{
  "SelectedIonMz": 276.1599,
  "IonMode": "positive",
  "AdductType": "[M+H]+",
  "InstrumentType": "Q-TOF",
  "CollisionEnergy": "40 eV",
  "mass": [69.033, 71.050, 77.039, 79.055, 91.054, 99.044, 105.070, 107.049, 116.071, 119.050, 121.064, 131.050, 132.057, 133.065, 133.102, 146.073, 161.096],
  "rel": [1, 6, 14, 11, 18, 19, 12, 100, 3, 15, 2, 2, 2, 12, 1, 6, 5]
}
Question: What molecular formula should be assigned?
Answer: C16H21NO3
Question: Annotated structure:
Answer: O=C(NCc1ccccc1OCC1CC1)C1CCOC1
